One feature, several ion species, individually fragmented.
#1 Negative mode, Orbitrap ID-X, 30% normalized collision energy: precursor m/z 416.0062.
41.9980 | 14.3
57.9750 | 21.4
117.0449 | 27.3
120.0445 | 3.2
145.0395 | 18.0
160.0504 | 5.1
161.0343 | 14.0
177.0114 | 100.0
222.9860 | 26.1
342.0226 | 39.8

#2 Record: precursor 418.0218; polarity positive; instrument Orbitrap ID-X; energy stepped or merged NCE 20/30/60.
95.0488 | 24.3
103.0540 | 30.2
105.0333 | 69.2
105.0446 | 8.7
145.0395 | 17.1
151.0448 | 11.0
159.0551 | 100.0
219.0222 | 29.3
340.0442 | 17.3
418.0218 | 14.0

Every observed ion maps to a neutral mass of 417.0135 from 416.0062 as [M-H]-, 417.0145 from 418.0218 as [M+H]+.
{"formula": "C18H16BrN3O2S", "fragments": "from the [M-H]- precursor, 177.0114 C8H5N2OS-, 41.9980 CNO-", "smiles": "Cc1cc(Br)cc(C)c1NC(=O)Cn1nc(-c2ccccc2)oc1=S", "name": "N-(4-bromo-2,6-dimethylphenyl)-2-(5-phenyl-2-thioxo-1,3,4-oxadiazol-3(2H)-yl)acetamide"}
